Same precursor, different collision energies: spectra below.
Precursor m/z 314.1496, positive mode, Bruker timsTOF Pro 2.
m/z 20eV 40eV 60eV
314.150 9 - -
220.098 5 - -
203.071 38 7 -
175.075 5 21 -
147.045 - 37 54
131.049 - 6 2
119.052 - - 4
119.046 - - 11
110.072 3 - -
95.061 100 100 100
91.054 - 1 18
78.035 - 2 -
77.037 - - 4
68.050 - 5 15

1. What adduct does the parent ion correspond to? [M+H]+
2. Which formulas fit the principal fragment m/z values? 203.071 C12H11O3+; 175.075 C11H11O2+; 147.045 C9H7O2+; 95.061 C5H7N2+; 91.054 C7H7+; 68.050 C4H6N+
3. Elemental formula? C17H19N3O3
4. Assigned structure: CCOc1ccc2c(c1)C=C(C(=O)NC(C)c1cn[nH]c1)CO2
